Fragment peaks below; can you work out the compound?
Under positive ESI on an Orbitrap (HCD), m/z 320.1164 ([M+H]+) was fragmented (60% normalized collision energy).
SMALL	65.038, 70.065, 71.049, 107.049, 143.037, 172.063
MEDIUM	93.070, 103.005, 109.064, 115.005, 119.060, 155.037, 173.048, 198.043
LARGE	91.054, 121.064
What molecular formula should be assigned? C16H18ClN3O2
SMILES: COc1ccccc1CC(=O)N1CC(Cn2cc(Cl)cn2)C1
